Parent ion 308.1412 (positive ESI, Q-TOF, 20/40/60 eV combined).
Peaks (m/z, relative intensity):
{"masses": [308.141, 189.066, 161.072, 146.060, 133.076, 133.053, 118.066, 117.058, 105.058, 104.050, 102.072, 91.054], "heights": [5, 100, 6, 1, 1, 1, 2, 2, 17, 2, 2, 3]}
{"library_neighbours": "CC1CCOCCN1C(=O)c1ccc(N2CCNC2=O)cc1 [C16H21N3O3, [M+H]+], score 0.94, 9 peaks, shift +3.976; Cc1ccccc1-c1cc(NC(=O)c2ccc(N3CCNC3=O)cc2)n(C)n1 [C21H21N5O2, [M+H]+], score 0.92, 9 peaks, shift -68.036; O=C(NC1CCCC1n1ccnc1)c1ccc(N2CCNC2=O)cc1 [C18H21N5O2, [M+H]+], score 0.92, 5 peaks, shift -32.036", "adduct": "[M+H]+", "candidate_formulas": "C17H22ClNO2 (+0.1 ppm), C12H19F2N3O4 (-1.4 ppm), C15H18FN3O3 (+2.3 ppm), C12H23Cl2N5 (+2.8 ppm), C9H20F3N3O5 (-5.2 ppm); 31 CHNOPSFCl formulas within 10 ppm", "formula": "C15H18FN3O3", "name": "1-{4-[(2S,4S)-4-fluoro-2-(hydroxymethyl)pyrrolidine-1-carbonyl]phenyl}imidazolidin-2-one", "smiles": "C1C(F)CC(CO)N1C(=O)c1ccc(N2CCNC2=O)cc1"}
